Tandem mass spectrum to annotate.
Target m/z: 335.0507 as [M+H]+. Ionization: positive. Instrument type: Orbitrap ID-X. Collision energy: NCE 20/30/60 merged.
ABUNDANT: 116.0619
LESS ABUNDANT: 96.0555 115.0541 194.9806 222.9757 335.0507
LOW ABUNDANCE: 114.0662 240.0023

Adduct [M+H]+ -> M = 335.0507 - 1.0073 = 334.0434 Da
Allowing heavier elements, C14H15BrN4O fits at +1.5 ppm (RDBE 9).
Peak-by-peak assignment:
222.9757 C10H8BrO+, loss of C4H8N4
194.9806 C9H8Br+, loss of C5H8N4O
116.0619 C9H8+, loss of C5H8BrN4O
115.0541 C9H7+, loss of C5H9BrN4O
96.0555 C4H6N3+, loss of C10H10BrNO
Suggested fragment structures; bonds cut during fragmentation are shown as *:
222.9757 *C(=O)C1(c2cccc(Br)c2)CC1
194.9806 *C1(c2cccc(Br)c2)CC1
116.0619 *c1cccc(C2(*)CC2)c1
115.0541 *c1cccc(C2(*)CC2)c1
Structure: CC(NC(=O)C1(c2cccc(Br)c2)CC1)c1ncn[nH]1 (C14H15BrN4O).
